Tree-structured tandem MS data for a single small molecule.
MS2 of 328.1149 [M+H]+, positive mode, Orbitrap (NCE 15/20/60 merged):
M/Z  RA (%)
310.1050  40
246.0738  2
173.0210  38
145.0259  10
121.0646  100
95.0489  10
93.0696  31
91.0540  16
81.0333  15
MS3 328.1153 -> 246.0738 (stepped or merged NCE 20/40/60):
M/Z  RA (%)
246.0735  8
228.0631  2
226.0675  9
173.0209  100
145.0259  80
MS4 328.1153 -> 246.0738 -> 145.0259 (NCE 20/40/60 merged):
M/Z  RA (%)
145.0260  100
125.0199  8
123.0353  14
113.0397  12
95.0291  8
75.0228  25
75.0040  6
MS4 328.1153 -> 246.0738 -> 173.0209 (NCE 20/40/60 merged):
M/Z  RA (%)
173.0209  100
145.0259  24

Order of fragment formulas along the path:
C16H17F3NO3+ -(C5H6O)-> C11H11F3NO2+ -(C4H7NO2)-> C7H4F3+
C16H17F3NO3+ -(C5H6O)-> C11H11F3NO2+ -(C3H7NO)-> C8H4F3O+
{"formula": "C16H16F3NO3", "smiles": "C(C)(O)(CNC(=O)c1ccccc1C(F)(F)F)Cc1ccco1"}
